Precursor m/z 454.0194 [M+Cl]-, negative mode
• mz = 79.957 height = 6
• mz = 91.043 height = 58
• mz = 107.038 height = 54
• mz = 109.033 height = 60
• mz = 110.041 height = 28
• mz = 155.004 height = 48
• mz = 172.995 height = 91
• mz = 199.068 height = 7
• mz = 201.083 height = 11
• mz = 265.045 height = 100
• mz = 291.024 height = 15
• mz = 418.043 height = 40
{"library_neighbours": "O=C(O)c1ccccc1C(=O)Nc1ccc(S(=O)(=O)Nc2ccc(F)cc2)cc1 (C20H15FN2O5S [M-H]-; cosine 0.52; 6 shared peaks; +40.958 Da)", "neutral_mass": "419.0507", "formula": "C19H15ClFN3O3S", "fragments": "418.043 C19H14ClFN3O3S-, 265.045 C12H10FN2O2S-, 91.043 C6H5N-", "neutral_losses": "ClH (hydrogen chloride) to 418.043", "smiles": "O=C(Nc1ccc(Cl)cc1)Nc1ccc(S(=O)(=O)Nc2ccc(F)cc2)cc1", "name": "4-{[(4-chloroanilino)carbonyl]amino}-N-(4-fluorophenyl)benzenesulfonamide", "instrument": "Orbitrap ID-X, MSn scans merged into one pseudo-MS2", "collision_energy": "merged NCE 15/20/40/60"}
